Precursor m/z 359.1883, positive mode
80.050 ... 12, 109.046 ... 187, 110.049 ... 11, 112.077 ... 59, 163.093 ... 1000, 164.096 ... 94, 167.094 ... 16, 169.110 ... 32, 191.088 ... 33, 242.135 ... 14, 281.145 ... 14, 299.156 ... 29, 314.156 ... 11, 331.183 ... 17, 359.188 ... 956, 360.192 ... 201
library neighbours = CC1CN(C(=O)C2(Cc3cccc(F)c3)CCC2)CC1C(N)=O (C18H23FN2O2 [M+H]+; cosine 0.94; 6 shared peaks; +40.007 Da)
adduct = [M+H]+
neutral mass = 358.1805
candidate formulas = C19H23FN4O2 (+1.4 ppm), C15H28F2O7 (+2.0 ppm), C19H28F2O2S (+9.0 ppm), C24H23FN2 (-9.8 ppm); 62 CHNOPSFCl formulas within 10 ppm
formula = C19H23FN4O2
precursor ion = C19H24FN4O2+
groups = amide, methoxy, benzene ring, pyrrolidine, aryl fluoride
smiles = n1n[nH]cc1C1CN(C(=O)C2(Cc3cccc(F)c3)CCC2)CC1OC
instrument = Bruker timsTOF Pro 2
collision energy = 20 eV
ccs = 178.8
